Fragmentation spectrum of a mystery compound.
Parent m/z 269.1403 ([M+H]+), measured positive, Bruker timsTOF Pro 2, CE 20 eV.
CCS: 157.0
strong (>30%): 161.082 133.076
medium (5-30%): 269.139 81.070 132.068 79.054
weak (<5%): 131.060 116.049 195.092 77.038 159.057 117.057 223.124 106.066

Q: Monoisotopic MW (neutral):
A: 268.1324
Q: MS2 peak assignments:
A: 161.082 C8H9N4+; 81.070 C6H9+; 79.054 C6H7+
Q: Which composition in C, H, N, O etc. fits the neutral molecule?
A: C15H16N4O
Q: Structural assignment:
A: C#CCCCCC(=O)Nc1ccccc1-n1ccnn1
